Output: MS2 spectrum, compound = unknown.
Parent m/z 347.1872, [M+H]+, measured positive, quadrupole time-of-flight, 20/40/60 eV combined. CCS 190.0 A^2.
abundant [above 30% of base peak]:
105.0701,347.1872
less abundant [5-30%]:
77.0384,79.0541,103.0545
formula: C21H22N4O
groups: benzene ring; pyrimidine
smiles: C(c1cccc(C)c1)n1c(=O)n2nc(CCCC)nc2c2ccccc21
